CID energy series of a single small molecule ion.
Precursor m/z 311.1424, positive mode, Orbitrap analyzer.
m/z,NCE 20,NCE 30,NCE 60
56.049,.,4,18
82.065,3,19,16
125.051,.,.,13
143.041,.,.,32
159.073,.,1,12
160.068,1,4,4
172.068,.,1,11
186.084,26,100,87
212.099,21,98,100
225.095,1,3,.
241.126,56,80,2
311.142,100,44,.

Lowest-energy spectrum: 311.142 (C13H17F2N6O+) on top. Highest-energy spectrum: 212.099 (C10H12F2N3+) on top.
{"adduct": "[M+H]+", "fragments": "241.126 C11H15F2N4+, 212.099 C10H12F2N3+, 186.084 C8H10F2N3+, 172.068 C7H8F2N3+, 143.041 C6H5F2N2+, 125.051 C6H6FN2+, 82.065 C5H8N+, 56.049 C3H6N+", "formula": "C13H16F2N6O", "smiles": "Cc1nc(C(F)F)cc(N2CCN(Cc3ncon3)CC2)n1"}
